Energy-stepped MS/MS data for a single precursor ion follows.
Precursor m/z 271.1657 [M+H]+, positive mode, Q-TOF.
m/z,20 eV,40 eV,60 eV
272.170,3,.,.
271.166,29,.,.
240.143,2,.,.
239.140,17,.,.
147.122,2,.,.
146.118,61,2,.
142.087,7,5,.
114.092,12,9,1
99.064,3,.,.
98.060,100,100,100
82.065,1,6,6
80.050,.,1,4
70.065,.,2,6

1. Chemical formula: C13H22N2O4
2. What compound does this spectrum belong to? 5-[(2S,4S)-4-methoxy-2-(methoxymethyl)pyrrolidine-1-carbonyl]-1-methylpyrrolidin-2-one
3. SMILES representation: COCC1CC(OC)CN1C(=O)C1CCC(=O)N1C
